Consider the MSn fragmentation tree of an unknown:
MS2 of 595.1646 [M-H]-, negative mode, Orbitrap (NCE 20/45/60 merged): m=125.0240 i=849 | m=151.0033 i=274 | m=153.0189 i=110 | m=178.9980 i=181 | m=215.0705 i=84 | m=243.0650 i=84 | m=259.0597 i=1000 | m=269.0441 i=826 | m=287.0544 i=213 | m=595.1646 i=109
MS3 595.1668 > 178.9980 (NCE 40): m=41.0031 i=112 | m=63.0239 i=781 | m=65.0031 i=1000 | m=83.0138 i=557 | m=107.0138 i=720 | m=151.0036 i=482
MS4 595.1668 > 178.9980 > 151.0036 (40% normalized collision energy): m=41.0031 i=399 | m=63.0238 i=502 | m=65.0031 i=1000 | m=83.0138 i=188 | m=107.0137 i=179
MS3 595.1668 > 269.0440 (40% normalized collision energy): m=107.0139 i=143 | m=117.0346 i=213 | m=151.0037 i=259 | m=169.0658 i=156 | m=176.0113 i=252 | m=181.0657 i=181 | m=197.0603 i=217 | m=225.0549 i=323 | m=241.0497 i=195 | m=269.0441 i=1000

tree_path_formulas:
C27H31O15- -(C19H28O10)-> C8H3O5- -(CO)-> C7H3O4-
C27H31O15- -(C12H22O10)-> C15H9O5-
{"formula": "C27H32O15", "class": "Flavonoid glycosides", "smiles": "CC1OC(OCC2OC(Oc3cc(O)cc4c3C(=O)C(O)(Cc3ccc(O)cc3)O4)C(O)C(O)C2O)C(O)C(O)C1O"}
